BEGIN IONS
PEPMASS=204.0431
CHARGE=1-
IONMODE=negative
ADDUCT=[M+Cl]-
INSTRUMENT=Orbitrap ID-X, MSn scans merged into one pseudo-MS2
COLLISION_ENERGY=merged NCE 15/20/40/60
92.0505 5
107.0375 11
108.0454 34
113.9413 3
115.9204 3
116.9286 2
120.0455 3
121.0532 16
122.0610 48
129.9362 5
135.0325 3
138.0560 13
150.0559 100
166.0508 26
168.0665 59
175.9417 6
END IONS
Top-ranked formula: C8H11NO3. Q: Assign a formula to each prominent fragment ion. 168.0665 C8H10NO3-; 150.0559 C8H8NO2-; 138.0560 C7H8NO2-; 122.0610 C7H8NO-; 121.0532 C7H7NO-; 108.0454 C6H6NO-; 107.0375 C6H5NO-; 92.0505 C6H6N-. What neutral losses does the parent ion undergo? ClH (hydrogen chloride) to 168.0665. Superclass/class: Organoheterocyclic compounds > Pyridines and derivatives > Pyridoxines. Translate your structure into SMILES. Cc1ncc(CO)c(CO)c1O. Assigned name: pyridoxine.
